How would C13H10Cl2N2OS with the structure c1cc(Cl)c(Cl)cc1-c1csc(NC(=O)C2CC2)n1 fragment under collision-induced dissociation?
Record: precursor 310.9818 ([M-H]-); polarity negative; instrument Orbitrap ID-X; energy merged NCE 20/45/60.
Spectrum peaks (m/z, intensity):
strong (>30%): 109.0401 310.9817 [C13H9Cl2N2OS-]
medium (5-30%): 57.9751 140.0169 241.9468 [C9H4Cl2N2S-] 242.9546 [C9H5Cl2N2S-]
weak (<5%): 70.9829 71.9907 200.9328 240.9391 [C9H3Cl2N2S-] 283.9701 [C12H8Cl2NOS-]
